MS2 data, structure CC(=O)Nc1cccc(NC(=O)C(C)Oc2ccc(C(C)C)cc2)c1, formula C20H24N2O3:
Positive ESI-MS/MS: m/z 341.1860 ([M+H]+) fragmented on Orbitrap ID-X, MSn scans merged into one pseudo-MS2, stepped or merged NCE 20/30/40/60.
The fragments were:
strong (>30%): 65.038 [C5H5+] 91.054 [C7H7+] 92.049 [C6H6N+] 109.076 [C6H9N2+] 177.102 [C10H13N2O+]
medium (5-30%): 121.065 [C8H9O+] 135.091 [C8H11N2+] 163.086 [C9H11N2O+]
